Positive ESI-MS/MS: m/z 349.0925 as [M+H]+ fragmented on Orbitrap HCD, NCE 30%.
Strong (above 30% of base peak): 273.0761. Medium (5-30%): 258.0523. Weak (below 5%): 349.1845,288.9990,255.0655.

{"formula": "C17H16O8", "rdbe": "10", "smiles": "COC(=O)c1c(O)cc(C)cc1Oc1c(OC)cc(O)cc1C(=O)O"}
